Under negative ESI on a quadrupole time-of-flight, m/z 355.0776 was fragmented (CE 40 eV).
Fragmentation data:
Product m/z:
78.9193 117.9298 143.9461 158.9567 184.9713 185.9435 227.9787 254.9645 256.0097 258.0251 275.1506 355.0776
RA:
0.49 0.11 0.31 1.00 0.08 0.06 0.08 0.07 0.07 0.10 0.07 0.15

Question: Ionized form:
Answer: [M-H]-
Question: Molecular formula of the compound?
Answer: C14H21BrN4O2
Question: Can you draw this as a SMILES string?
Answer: Cc1n[nH]c(C(=O)N2CCN(CC(C)C)C(=O)C2C)c1Br
Question: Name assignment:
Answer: 4-(4-bromo-3-methyl-1H-pyrazole-5-carbonyl)-3-methyl-1-(2-methylpropyl)piperazin-2-one
